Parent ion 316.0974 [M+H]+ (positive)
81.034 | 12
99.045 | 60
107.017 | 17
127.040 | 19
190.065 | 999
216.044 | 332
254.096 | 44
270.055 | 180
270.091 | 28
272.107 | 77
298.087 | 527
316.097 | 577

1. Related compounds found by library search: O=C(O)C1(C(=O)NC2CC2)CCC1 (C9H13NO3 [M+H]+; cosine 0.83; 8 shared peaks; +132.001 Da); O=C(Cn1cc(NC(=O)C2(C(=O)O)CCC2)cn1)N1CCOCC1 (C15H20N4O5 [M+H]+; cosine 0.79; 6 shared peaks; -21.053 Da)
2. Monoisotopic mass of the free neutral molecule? 315.0889
3. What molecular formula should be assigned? C12H17N3O5S
4. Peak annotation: 298.087 C12H16N3O4S+, 272.107 C11H18N3O3S+, 270.055 C10H12N3O4S+, 254.096 C11H16N3O2S+, 216.044 C7H10N3O3S+, 190.065 C6H12N3O2S+, 99.045 C5H7O2+
5. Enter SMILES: CS(=O)(=O)CCn1ccc(NC(=O)C2(C(=O)O)CCC2)n1
6. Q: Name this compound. 1-{[1-(2-methanesulfonylethyl)-1H-pyrazol-3-yl]carbamoyl}cyclobutane-1-carboxylic acid
7. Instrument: Bruker timsTOF Pro 2
8. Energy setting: 20 eV
9. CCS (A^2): 172.0
